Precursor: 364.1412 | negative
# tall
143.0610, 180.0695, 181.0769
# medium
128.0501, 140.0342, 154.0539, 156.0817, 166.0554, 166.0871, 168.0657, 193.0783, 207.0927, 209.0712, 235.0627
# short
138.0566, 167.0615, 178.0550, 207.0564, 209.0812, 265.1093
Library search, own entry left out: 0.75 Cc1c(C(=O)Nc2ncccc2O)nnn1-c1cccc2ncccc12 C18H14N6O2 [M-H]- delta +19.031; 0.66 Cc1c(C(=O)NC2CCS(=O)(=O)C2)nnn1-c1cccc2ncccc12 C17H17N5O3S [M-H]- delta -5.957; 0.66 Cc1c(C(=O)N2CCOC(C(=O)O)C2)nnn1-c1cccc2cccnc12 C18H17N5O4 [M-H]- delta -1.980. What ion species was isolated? [M-H]-. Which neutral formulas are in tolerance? C13H26F3NO5S (+0.3 ppm), C19H19N5O3 (-0.9 ppm), C14H19F4N5O2 (+2.7 ppm), C9H26ClFN7O3P (-6.2 ppm); 70 CHNOPSFCl formulas within 10 ppm. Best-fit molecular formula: C19H19N5O3. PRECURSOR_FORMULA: C19H18N5O3-. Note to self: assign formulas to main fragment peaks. 235.0627 C13H7N4O-; 140.0342 C6H6NO3-; 128.0501 C9H6N-. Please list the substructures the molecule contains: carboxylic acid, amide, benzene ring, pyridine. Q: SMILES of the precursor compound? Cc1c(C(=O)N(C2CC2)C(C)C(=O)O)nnn1-c1cccc2ncccc12. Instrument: Bruker timsTOF Pro 2. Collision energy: 40 eV. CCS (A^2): 183.9.
